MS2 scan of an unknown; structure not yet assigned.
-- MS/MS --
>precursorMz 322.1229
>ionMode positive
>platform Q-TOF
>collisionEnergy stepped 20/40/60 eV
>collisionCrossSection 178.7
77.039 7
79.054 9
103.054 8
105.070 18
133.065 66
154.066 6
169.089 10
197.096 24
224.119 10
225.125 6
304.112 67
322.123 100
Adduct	[M+H]+
Formula	C15H19N3O3S
Smiles	CCc1ccc(C(=O)Nc2ccn(CCS(C)(=O)=O)n2)cc1
